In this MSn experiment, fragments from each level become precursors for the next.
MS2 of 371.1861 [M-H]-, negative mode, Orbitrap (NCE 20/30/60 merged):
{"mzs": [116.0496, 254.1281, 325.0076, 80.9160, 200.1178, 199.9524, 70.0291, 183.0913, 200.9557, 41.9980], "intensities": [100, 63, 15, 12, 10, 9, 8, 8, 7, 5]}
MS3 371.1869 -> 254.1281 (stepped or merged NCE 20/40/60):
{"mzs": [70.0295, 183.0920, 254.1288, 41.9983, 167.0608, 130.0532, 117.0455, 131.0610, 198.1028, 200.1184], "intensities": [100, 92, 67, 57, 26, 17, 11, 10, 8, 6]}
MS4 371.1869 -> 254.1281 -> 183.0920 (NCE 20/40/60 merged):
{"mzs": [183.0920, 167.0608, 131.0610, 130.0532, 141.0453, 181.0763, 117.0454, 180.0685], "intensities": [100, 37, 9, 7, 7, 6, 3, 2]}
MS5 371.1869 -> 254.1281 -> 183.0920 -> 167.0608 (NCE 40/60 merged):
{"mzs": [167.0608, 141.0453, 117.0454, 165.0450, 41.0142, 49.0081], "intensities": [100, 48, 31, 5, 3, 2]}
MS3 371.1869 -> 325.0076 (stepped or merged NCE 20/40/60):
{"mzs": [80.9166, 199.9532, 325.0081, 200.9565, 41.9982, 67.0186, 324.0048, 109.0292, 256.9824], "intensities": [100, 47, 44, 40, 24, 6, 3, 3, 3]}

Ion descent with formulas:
C23H23N4O- -(C8H7N)-> C15H16N3O- -(C3H5NO)-> C12H11N2- -(CH4)-> C11H7N2-
formula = C23H24N4O
smiles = O=C(CCn1ccc2ccccc21)N1CCCCC1c1nc2ccccc2[nH]1
